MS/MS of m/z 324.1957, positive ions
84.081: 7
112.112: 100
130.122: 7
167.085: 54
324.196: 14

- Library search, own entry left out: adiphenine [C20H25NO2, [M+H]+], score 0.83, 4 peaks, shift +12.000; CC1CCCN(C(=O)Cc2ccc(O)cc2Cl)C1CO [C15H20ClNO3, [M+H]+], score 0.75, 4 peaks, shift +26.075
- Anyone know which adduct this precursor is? [M+H]+
- Which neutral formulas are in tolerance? C21H25NO2 (-0.3 ppm), C13H29N3O4S (+1.7 ppm), C16H25F4NO (+3.7 ppm), C18H26FNO3 (-3.9 ppm), C14H22FN7O (+4.4 ppm); 12 CHNOPSFCl formulas within 5 ppm
- Chemical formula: C21H25NO2
- Fragment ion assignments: 167.085 C13H11+; 130.122 C7H16NO+; 112.112 C7H14N+; 84.081 C5H10N+
- Proposed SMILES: O(C(=O)C(c1ccccc1)c1ccccc1)C1CCCN(CC)C1
- State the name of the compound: piperidolate
- MS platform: Orbitrap ID-X
- Energy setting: NCE 30
